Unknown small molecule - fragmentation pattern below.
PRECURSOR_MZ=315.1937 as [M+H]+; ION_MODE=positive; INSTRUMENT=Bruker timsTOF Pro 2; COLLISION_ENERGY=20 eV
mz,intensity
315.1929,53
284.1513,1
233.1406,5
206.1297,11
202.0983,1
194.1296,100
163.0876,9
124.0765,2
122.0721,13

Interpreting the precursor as [M+H]+ gives M = 315.1937 - 1.0073, i.e. 314.1864 Da.
Mass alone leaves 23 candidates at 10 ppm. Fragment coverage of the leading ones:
C13H23FN6O2 -0.7 ppm, 100%
C14H27N4O2P -2.4 ppm, 100%
C16H22N6O +2.9 ppm, 100%
Result: C16H22N6O (+2.9 ppm, RDBE 9). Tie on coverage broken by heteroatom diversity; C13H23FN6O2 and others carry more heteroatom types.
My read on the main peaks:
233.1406 C12H17N4O+, loss of C4H6N2
206.1297 C11H16N3O+, loss of C5H7N3
194.1296 C10H16N3O+, loss of C6H7N3
163.0876 C9H11N2O+, loss of C7H12N4
122.0721 C6H8N3+, loss of C10H15N3O
Q: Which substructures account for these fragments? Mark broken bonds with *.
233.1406 *C1C(CNc2ncc(C)cn2)CCC(=O)N1C
206.1297 *CC1CCC(=O)N(C)C1c1nccn1C
194.1296 *C1CCC(=O)N(C)C1c1nccn1C
122.0721 *CNc1ncc(C)cn1
Answer: C16H22N6O, Cc1cnc(NCC2CCC(=O)N(C)C2c2nccn2C)nc1
Remember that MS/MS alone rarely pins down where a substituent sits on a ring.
